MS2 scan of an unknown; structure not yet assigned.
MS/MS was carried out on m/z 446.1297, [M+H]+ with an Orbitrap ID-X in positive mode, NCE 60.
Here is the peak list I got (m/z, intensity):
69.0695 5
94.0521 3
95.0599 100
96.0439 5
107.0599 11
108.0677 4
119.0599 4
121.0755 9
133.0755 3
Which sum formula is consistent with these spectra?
C20H23N5O3S2
Assigned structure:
O=S(=O)(c1cc(-c2noc(C3CCCC3)n2)cs1)N1CCN(c2ccccn2)CC1
Which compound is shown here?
1-{[4-(5-CYCLOPENTYL-1,2,4-OXADIAZOL-3-YL)THIOPHEN-2-YL]SULFONYL}-4-(PYRIDIN-2-YL)PIPERAZINE
